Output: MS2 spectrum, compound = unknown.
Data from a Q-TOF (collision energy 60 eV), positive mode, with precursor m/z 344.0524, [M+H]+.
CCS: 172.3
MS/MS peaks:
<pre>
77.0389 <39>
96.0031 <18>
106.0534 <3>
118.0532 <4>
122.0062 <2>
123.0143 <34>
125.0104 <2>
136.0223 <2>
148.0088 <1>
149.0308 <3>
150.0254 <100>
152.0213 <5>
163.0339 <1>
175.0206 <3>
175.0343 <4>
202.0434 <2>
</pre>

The [M+H]+ assignment implies a neutral mass of 344.0524 - 1.0073 = 343.0451 Da.
Formula: C16H13N3O2S2, +0.6 ppm, RDBE 12 (one of 110 candidates at 10 ppm).
Fragment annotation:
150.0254 C7H6N2S+, loss of C9H8NO2S
123.0143 C6H5NS+, loss of C10H9N2O2S
96.0031 C5H4S+, loss of C11H10N3O2S
77.0389 C6H5+, loss of C10H9N3O2S2; phenyl
Substructure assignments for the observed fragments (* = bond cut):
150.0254 *N(*)c1nc2ccccc2s1
77.0389 *c1ccccc1
Solution: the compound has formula C16H13N3O2S2 and SMILES N#CCCN(c1nc2ccccc2s1)S(=O)(=O)c1ccccc1.
